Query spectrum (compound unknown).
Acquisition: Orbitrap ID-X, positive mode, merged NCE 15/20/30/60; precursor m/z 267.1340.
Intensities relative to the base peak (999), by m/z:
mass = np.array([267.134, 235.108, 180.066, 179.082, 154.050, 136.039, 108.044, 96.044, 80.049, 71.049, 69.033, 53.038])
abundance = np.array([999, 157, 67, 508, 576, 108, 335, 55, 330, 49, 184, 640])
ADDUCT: [M+H]+
NEUTRAL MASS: 266.1267
PRECURSOR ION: C13H19N2O4+
FRAGMENTS: 179.082 C9H11N2O2+, 108.044 C6H6NO+, 53.038 C4H5+
FORMULA: C13H18N2O4
GROUPS: amide; methoxy; morpholine
SMILES: c1(C2CC2)ocnc1C(=O)N1CCOC(COC)C1
